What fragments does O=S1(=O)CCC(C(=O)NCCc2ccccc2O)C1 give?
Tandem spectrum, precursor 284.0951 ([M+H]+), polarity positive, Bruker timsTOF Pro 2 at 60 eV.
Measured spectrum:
**30-100%** 77.040,91.055,103.055,121.066
**5-30%** 93.071
**0-5%** 85.011,102.047,156.069
